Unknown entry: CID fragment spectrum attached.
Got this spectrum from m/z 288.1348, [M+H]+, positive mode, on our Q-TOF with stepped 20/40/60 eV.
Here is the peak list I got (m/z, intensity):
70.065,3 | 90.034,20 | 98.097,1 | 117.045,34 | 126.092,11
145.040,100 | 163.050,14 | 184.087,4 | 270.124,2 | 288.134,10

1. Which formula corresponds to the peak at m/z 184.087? C11H10N3+
2. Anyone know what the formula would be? C15H17N3O3
3. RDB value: 9
4. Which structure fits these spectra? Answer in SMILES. CC(CN(C(=O)c1cn2ccccc2n1)C1CC1)C(=O)O
